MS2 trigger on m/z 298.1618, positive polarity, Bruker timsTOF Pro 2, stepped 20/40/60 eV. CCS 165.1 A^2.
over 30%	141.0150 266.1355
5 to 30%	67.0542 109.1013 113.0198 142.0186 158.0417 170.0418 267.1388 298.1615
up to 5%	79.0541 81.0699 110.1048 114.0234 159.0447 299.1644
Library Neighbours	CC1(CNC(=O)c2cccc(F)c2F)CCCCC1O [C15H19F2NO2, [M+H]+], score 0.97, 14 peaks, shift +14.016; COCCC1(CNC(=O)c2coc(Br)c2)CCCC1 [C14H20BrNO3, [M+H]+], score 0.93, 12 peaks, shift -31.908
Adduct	[M+H]+
Formula	C16H21F2NO2
Smiles	COCCC1(CNC(=O)c2cc(F)ccc2F)CCCC1
